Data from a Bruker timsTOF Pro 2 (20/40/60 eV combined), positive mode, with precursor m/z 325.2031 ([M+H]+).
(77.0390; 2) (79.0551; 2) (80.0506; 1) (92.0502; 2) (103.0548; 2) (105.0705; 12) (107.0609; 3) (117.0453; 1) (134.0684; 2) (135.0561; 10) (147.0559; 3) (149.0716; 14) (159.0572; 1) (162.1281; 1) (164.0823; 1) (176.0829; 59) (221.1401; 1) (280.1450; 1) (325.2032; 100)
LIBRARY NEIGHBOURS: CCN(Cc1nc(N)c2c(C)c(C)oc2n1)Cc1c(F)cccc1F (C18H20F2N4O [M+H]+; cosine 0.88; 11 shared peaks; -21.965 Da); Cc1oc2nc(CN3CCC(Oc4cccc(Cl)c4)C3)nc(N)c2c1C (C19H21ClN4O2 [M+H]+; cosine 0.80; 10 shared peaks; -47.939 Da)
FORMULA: C19H24N4O
SMILES: CCN(CCc1ccccc1)Cc1nc(N)c2c(C)c(C)oc2n1
NAME: 2-{[ethyl(2-phenylethyl)amino]methyl}-5,6-dimethylfuro[2,3-d]pyrimidin-4-amine
